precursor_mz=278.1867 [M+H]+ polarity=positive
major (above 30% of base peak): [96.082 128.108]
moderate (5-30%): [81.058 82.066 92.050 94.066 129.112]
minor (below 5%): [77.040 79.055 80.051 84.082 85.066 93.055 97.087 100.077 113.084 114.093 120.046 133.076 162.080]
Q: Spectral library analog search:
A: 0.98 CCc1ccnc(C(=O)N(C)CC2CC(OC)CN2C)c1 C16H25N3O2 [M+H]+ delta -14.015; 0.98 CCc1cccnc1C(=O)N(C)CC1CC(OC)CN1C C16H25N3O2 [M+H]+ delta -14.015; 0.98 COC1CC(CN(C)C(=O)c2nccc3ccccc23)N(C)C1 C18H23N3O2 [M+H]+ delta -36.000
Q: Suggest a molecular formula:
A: C15H23N3O2
Q: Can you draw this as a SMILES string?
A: COC1CC(CN(C)C(=O)c2ncccc2C)N(C)C1
Q: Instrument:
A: Bruker timsTOF Pro 2
Q: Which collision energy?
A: 40 eV
Q: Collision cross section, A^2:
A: 161.6
